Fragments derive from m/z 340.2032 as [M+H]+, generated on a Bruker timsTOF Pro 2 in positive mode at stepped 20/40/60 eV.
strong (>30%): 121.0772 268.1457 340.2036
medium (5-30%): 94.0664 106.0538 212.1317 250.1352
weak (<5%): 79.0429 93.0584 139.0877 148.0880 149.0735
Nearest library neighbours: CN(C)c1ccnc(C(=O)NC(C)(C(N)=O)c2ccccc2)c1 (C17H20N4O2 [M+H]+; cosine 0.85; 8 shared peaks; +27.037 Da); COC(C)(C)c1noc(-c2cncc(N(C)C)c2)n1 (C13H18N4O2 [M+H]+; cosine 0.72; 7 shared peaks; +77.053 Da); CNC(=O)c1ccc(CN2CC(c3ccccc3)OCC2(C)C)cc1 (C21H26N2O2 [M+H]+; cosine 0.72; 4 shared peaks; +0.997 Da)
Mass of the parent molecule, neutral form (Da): 339.1947
Elemental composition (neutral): C20H25N3O2
Suggested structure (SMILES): CN(C)c1ccnc(C(=O)N2CC(c3ccccc3)OCC2(C)C)c1
